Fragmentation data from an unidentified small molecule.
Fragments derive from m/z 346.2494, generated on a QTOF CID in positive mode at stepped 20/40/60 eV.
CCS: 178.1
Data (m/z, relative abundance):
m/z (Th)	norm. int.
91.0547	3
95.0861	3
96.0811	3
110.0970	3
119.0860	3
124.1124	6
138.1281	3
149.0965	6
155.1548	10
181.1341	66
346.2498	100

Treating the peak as [M+H]+ leaves a neutral of 346.2494 - 1.0073 = 345.2421 Da.
Accurate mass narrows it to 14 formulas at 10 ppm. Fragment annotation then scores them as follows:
C20H31N3O2 +1.4 ppm, 100%
C17H32FN3O3 -1.9 ppm, 89%
C13H28FN9O +5.9 ppm, 100%
C17H35N3O2S -8.3 ppm, 89%
Result: C20H31N3O2 (+1.4 ppm, RDBE 7). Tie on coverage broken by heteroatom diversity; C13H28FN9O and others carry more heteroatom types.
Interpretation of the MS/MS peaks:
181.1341 C10H17N2O+, loss of C10H15NO
155.1548 C9H19N2+, loss of C11H13NO2
149.0965 C10H13O+, loss of C10H19N3O
124.1124 C8H14N+, loss of C12H18N2O2
Putative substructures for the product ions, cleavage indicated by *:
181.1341 *C(=O)N1CCC2(CCCN(C)C2)C1
155.1548 *N1CCC2(CCCN(C)C2)C1
149.0965 *CCc1cc(C)ccc1OC
Pretty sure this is COc1ccc(C)cc1CCNC(=O)N1CCC2(CCCN(C)C2)C1 - formula checks out as C20H31N3O2.
